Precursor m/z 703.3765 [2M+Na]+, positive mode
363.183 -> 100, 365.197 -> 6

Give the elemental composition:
C16H28N4O2S
Instrument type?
Bruker timsTOF Pro 2
Collision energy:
20 eV
CCS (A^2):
267.6
